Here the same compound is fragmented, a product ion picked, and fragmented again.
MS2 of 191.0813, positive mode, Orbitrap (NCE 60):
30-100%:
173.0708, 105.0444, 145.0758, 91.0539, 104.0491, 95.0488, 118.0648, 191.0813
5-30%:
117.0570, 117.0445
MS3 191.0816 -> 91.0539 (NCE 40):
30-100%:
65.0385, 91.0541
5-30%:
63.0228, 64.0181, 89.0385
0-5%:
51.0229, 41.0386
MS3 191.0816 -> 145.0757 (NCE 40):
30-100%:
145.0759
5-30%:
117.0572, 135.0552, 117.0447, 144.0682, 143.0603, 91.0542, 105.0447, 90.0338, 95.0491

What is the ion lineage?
C10H11N2O2+ -(CH2O2)-> C9H9N2+
By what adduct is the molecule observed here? [M+H]+. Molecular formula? C10H10N2O2. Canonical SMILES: Cc1cc(C)n2ccc(C(=O)O)c2n1.
